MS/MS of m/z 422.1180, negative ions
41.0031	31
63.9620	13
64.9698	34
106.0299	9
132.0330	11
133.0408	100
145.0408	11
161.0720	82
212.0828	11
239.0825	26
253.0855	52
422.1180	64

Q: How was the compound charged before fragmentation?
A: [M-H]-
Q: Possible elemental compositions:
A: C22H21N3O4S (0.0 ppm), C14H23ClFN7O3S (-0.7 ppm), C10H21F4N9OS2 (+1.5 ppm), C14H20ClF6N5O (-1.8 ppm), C28H16F3N (+4.2 ppm); 101 CHNOPSFCl formulas within 5 ppm
Q: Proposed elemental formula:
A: C22H21N3O4S
Q: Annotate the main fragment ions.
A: 133.0408 C7H5N2O-, 64.9698 HO2S-, 41.0031 C2HO-
Q: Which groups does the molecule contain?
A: lactam; sulfonamide; benzene ring; pyridine
Q: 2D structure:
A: CCN1C(=O)c2cc(S(=O)(=O)NCc3cccc(C)c3)ccc2Oc2cccnc21
Q: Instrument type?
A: Orbitrap ID-X, MSn scans merged into one pseudo-MS2
Q: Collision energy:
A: NCE 20/40/45/60 merged
